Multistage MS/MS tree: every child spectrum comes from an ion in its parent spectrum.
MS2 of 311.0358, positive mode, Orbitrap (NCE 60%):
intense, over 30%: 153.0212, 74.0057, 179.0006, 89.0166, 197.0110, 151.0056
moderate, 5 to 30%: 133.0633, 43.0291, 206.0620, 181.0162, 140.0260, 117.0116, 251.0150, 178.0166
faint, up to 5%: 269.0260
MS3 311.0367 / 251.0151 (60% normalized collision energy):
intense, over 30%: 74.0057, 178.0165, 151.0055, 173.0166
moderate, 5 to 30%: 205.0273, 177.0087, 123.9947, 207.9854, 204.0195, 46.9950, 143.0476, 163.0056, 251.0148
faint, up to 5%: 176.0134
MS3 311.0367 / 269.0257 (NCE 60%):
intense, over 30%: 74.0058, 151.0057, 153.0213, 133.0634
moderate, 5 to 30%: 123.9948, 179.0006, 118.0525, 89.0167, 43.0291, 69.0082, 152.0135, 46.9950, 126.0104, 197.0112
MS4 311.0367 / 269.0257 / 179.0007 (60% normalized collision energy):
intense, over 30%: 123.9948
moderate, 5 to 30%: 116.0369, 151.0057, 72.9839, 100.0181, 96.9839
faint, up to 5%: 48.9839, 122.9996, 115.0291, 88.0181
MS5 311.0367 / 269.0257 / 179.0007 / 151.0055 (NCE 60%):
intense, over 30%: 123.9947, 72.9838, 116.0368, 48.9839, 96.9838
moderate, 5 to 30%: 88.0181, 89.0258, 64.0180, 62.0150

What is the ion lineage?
C12H12ClN4O2S+, minus C2H4O2 gives C10H8ClN4S+
C12H12ClN4O2S+, minus C2H2O gives C10H10ClN4OS+
- Which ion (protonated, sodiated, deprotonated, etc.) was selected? [M+H]+
- What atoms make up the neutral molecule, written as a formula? C12H11ClN4O2S
- SMILES: CSc1nc(=O)c(-c2cc(Cl)ccc2NC(C)=O)n[nH]1
